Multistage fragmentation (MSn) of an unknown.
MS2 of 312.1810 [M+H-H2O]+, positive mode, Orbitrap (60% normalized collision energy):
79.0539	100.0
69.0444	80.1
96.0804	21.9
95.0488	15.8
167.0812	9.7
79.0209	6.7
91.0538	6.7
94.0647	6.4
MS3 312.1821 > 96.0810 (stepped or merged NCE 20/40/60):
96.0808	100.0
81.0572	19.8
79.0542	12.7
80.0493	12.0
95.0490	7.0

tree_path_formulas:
C17H22N5O+ -(C11H12N4O)-> C6H10N+
Q: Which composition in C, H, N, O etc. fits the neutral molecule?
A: C17H23N5O2
Q: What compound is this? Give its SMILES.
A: O=C(NC1CC(Cn2cccn2)CC1O)c1[nH]ncc1C1CCC1
